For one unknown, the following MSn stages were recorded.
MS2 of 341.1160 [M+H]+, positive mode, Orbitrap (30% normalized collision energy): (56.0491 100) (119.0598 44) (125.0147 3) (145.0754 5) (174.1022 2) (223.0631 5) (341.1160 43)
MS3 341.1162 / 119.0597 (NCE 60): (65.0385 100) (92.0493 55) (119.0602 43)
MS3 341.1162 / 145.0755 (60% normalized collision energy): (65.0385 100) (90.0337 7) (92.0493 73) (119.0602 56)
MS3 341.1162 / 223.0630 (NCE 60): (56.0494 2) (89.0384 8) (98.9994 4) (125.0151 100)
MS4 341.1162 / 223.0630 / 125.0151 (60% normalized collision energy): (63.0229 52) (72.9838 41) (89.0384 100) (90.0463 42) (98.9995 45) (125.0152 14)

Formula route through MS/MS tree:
C18H18ClN4O+, minus C11H11ClN2O gives C7H7N2+
C18H18ClN4O+, minus C9H9ClN2O gives C9H9N2+
C18H18ClN4O+, minus C7H6N2 gives C11H12ClN2O+, minus C4H6N2O gives C7H6Cl+
Give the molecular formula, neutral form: C18H17ClN4O
Elucidated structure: O=C(NCc1ccc(Cl)cc1)N1CC(n2cnc3ccccc32)C1
